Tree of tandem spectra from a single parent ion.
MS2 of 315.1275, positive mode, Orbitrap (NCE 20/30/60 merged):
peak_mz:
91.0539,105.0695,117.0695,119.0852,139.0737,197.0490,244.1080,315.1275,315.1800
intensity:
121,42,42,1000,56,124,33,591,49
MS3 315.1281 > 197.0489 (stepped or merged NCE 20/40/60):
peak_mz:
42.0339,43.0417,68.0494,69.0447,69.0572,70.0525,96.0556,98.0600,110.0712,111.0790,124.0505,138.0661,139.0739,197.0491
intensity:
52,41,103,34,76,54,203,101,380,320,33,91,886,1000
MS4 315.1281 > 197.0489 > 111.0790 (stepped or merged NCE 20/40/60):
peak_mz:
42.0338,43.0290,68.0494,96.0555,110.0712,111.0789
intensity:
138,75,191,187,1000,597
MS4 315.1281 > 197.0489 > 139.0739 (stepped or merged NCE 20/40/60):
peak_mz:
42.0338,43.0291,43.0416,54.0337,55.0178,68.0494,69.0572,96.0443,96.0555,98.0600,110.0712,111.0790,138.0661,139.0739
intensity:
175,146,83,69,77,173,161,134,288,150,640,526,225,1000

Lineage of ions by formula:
C16H19N4OS+ -(C9H10)-> C7H9N4OS+
Adduct: [M+H]+
Formula: C16H18N4OS
Smiles: c12nc(=O)c(C)c(C)n1c(SCc1cc(C)ccc1C)n[nH]2
